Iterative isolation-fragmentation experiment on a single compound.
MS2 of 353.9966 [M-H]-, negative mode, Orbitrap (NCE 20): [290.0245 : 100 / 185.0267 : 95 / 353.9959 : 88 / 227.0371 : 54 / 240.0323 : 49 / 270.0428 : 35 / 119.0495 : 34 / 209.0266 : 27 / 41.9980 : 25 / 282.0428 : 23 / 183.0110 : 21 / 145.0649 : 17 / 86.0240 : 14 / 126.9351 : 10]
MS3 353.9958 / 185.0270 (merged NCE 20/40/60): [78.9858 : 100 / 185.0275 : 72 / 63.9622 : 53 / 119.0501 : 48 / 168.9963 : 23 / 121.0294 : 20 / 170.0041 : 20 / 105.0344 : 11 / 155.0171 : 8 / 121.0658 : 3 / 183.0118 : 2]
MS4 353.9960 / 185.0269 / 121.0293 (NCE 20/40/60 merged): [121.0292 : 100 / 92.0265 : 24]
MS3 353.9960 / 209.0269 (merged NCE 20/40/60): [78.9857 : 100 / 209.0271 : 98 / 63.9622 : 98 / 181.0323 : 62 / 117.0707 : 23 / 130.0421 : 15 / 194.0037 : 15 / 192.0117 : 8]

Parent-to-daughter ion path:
C12H14Cl2NO5S-, minus C4H5Cl2NO2 gives C8H9O3S-
C12H14Cl2NO5S-, minus C2H5Cl2NO2 gives C10H9O3S-
Molecular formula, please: C12H15Cl2NO5S
Chemical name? thiamphenicol
Candidate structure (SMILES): CS(=O)(=O)c1ccc(C(O)C(CO)NC(=O)C(Cl)Cl)cc1
